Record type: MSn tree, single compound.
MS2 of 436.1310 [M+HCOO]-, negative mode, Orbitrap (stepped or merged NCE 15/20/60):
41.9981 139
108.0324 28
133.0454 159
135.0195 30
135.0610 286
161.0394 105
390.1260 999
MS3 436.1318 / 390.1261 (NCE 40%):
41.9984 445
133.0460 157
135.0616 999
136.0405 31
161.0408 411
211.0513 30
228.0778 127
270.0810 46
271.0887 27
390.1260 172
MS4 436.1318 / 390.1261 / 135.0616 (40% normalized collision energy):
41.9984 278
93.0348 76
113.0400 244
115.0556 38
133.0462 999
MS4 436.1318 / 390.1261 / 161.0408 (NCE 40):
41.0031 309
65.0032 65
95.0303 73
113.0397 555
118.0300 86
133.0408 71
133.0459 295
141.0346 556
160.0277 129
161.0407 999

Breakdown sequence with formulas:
C23H19FN3O5-, minus CH2O2 gives C22H17FN3O3-, minus C13H9N3O3 gives C9H8F-
C23H19FN3O5-, minus CH2O2 gives C22H17FN3O3-, minus C12H11N3O2 gives C10H6FO-
Formula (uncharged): C22H18FN3O3
Deduced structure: NC(=O)c1cccc(Oc2ccc(NC(=O)C3CC3c3ccc(F)cc3)cn2)c1
